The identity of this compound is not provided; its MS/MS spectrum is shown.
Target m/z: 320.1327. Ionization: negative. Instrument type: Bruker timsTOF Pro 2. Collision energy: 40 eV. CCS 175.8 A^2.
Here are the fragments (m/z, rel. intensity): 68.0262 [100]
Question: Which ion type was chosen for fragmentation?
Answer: [M-H]-
Question: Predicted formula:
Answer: C15H17F2N5O
Question: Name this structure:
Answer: N-[1-(2,4-difluorophenyl)pyrrolidin-3-yl]-3-(1H-1,2,4-triazol-1-yl)propanamide
Question: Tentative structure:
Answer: O=C(CCn1cncn1)NC1CCN(c2ccc(F)cc2F)C1
